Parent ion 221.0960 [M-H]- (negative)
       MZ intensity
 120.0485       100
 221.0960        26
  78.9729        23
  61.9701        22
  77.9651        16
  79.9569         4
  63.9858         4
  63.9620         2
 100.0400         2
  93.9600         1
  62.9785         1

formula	C8H18N2O3S
class	Organic acids and derivatives > Carboxylic acids and derivatives > Amino acids, peptides, and analogues
smiles	CCCCS(=N)(=O)CCC(N)C(=O)O
instrument	Orbitrap ID-X
collision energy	NCE 15
